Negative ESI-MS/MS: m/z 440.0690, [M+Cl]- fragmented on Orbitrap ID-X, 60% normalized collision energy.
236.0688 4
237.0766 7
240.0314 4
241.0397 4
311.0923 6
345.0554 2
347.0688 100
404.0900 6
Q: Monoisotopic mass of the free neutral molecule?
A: 405.0993
Q: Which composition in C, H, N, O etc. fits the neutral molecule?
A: C21H16ClN5O2
Q: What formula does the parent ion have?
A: C21H16Cl2N5O2-
Q: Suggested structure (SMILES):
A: CNC(=O)c1cc(C(=O)c2ccc3nc(Nc4ccc(Cl)cc4)[nH]c3c2)ccn1
Q: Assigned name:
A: 4-{2-[(4-CHLOROPHENYL)AMINO]-1H-1,3-BENZODIAZOLE-5-CARBONYL}-N-METHYLPYRIDINE-2-CARBOXAMIDE
